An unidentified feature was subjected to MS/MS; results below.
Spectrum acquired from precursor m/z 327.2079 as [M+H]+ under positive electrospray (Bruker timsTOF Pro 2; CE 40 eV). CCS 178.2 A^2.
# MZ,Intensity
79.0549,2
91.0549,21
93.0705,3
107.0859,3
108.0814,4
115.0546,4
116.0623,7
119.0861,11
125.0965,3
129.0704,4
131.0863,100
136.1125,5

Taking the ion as [M+H]+, the neutral mass is 327.2079 - 1.0073 = 326.2006 Da.
Formula: C20H26N2O2, +3.7 ppm, RDBE 9 (one of 26 candidates at 10 ppm).
Explained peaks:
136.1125 C9H14N+, loss of C11H13NO2
131.0863 C10H11+, loss of C10H16N2O2
119.0861 C9H11+, loss of C11H16N2O2
116.0623 C9H8+, loss of C11H19N2O2
115.0546 C9H7+, loss of C11H20N2O2
108.0814 C7H10N+, loss of C13H17NO2
91.0549 C7H7+, loss of C13H20N2O2; benzyl/tropylium
Pieces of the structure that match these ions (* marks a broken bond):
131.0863 *C1CCc2c(C)cccc21
119.0861 *CCc1c(*)cccc1C
116.0623 *c1cccc2c1CCC2*
115.0546 *c1cccc2c1CCC2*
Our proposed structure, c1(C)cccc2c1CCC2NC(=O)NCC12CC1COC21CCC1, matches the formula C20H26N2O2.
